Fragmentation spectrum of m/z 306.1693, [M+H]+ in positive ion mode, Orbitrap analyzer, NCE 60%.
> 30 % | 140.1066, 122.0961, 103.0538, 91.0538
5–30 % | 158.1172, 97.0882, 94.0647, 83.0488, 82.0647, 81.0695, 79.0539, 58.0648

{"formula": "C17H23NO4", "name": "anisodamine", "smiles": "CN1C2CC(OC(=O)C(CO)c3ccccc3)CC1C(O)C2"}
